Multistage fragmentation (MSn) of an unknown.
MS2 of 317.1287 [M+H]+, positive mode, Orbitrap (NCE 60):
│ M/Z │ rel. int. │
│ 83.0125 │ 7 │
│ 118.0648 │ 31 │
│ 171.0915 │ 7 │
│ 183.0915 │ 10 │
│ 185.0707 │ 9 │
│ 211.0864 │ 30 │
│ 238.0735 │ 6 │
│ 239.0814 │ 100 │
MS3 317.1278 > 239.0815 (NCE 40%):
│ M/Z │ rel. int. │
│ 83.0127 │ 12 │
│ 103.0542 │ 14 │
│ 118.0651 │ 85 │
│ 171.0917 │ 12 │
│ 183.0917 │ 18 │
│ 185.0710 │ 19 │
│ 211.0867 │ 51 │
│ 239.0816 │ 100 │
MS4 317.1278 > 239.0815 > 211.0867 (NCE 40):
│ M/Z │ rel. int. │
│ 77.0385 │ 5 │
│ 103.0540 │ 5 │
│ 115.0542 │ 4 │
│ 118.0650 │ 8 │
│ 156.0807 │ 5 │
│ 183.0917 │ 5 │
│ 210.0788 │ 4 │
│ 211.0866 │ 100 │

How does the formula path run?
C20H17N2O2+ -(C6H6)-> C14H11N2O2+ -(CO)-> C13H11N2O+
- Elemental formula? C20H16N2O2
- Structural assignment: Cc1c(C#N)c(O)c(Cc2ccccc2)c(=O)n1-c1ccccc1
